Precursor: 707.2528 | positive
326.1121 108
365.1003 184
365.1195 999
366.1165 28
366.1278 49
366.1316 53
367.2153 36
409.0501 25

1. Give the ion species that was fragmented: [2M+Na]+
2. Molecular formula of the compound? C15H17F3N4O2
3. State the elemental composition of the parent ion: C30H34F6N8NaO4+
4. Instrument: Bruker timsTOF Pro 2
5. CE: stepped 20/40/60 eV
